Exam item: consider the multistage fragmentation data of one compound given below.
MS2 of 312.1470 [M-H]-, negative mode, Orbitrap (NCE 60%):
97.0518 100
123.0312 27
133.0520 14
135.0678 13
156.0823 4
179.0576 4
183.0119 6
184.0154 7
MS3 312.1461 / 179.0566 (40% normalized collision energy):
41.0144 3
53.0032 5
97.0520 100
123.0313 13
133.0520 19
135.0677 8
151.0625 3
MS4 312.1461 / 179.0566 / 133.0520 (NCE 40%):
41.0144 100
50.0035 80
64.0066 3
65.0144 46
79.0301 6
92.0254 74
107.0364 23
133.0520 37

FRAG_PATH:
C16H18N5O2-, minus C9H11N gives C7H7N4O2-, minus CH2O2 gives C6H5N4-
What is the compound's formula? C16H19N5O2. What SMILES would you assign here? CCc1ccccc1N1CC(C(=O)Nc2n[nH]c(C)n2)CC1=O.
